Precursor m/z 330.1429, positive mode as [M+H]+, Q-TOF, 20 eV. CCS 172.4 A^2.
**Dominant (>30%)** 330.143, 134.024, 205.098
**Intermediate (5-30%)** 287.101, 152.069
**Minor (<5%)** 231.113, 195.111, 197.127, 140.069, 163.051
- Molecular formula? C15H18F3N3O2
- SMILES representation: C1CN(C(=O)c2cc(C#N)oc2C)CC(C)CN1CC(F)(F)F
